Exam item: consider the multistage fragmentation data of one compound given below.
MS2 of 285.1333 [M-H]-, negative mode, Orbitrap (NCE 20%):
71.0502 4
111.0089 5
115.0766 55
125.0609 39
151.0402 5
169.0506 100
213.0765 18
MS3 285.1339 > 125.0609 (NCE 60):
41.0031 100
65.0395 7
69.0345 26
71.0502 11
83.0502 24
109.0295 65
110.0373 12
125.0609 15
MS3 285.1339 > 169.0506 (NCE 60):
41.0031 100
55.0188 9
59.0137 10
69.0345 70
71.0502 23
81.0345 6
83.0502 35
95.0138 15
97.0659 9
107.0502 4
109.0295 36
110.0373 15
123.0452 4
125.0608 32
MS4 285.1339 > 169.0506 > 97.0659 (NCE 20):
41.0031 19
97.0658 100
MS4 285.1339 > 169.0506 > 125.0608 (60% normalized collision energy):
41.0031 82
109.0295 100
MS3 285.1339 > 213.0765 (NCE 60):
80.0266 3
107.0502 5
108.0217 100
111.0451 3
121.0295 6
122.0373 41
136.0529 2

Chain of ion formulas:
C14H21O6- -(C7H12O4)-> C7H9O2-
C14H21O6- -(C6H12O2)-> C8H9O4- -(C2O3)-> C6H9O-
C14H21O6- -(C6H12O2)-> C8H9O4- -(CO2)-> C7H9O2-
C14H21O6- -(C4H8O)-> C10H13O5-
Formula: C14H22O6
Class: Lipids and lipid-like molecules > Fatty Acyls > Fatty alcohols
Smiles: C(=O)(CC1C(=O)OC(C)(O)C1C)C(C)(CC)C(=O)OC
Name: methyl 2-ethyl-4-[(3R,4R,5S)-5-hydroxy-4,5-dimethyl-2-oxooxolan-3-yl]-2-methyl-3-oxobutanoate
Reported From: Curvularia spicifera
